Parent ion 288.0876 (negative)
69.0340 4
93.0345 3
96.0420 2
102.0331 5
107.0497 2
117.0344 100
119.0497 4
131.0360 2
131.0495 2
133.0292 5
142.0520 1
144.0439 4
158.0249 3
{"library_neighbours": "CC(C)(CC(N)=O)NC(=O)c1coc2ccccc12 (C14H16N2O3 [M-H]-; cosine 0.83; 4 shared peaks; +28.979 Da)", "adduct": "[M-H]-", "neutral_mass": "289.0950", "formula": "C15H15NO5", "precursor_ion": "C15H14NO5-", "name": "1-(1-benzofuran-3-carbonyl)-4-hydroxypiperidine-4-carboxylic acid", "smiles": "O=C(c1coc2ccccc12)N1CCC(O)(C(=O)O)CC1", "instrument": "Bruker timsTOF Pro 2", "collision_energy": "60 eV", "ccs": "170.5"}
